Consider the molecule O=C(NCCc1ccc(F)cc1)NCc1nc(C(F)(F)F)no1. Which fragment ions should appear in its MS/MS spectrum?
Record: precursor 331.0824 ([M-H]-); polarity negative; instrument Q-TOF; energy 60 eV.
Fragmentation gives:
68.0237 [59] C2H2N3-;
68.9955 [340] CF3-;
71.0254 [872] C2H3N2O-;
96.0218 [999];
103.0122 [69];
109.0446 [281] C7H6F-;
111.0150 [71];
111.0194 [116] C4H3N2O2-;
126.0088 [80];
150.0034 [93] C4HF3N2O-;
164.0482 [53]
Ion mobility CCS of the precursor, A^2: 165.5
